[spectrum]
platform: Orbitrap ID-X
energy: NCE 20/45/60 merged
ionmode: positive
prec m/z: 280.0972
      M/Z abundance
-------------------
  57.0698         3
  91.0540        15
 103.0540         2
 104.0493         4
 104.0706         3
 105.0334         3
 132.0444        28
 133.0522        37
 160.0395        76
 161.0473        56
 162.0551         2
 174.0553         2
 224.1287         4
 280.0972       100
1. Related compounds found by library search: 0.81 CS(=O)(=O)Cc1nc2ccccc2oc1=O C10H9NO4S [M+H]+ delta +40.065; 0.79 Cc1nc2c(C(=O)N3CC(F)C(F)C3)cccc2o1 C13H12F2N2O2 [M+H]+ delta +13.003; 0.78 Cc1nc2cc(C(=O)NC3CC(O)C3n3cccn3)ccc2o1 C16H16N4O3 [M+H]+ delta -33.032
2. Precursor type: [M+H]+
3. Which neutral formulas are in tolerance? C8H15FN5O3P (+1.0 ppm), C17H13NO3 (+1.4 ppm), C10H19ClN3O2P (-1.5 ppm); 15 CHNOPSFCl formulas within 5 ppm
4. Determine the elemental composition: C17H13NO3
5. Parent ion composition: C17H14NO3+
6. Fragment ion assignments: 161.0473 C9H7NO2+; 160.0395 C9H6NO2+; 133.0522 C8H7NO+; 132.0444 C8H6NO+; 91.0540 C7H7+
7. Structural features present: ketone, benzene ring, pyridine
8. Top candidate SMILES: c12cccc(OCC(=O)c3ccccc3)c1cc[nH]c2=O
